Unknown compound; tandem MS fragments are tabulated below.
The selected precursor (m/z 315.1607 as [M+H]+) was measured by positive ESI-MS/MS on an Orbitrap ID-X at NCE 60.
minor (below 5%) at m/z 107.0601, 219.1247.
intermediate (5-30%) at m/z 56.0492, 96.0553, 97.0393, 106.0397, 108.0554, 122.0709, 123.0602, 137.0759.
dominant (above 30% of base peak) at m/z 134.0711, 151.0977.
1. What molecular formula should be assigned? C17H19FN4O
2. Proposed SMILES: Cc1ccc(CCC(=O)N2CC(Nc3ncccn3)C2)cc1F
